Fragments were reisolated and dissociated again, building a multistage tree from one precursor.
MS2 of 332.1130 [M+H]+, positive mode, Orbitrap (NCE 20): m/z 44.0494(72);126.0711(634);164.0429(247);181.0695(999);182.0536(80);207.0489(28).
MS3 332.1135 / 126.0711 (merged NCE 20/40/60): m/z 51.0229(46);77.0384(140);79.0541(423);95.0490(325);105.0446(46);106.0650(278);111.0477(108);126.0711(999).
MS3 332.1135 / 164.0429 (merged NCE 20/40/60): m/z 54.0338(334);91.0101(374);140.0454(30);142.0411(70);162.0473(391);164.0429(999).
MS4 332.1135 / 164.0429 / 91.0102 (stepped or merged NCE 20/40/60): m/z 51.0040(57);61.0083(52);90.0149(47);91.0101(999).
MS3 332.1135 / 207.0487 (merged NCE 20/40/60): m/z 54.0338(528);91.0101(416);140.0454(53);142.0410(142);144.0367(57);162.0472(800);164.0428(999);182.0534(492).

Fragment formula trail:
C13H14F4N5O+, minus C6H5F3N4O gives C7H9FN+
C13H14F4N5O+, minus C8H9FN2O gives C5H5F3N3+
C13H14F4N5O+, minus C7H8FN gives C6H6F3N4O+
Formula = C13H13F4N5O
Smiles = Cc1cccc(NC(=O)NC(C)c2nc(C(F)(F)F)n[nH]2)c1F
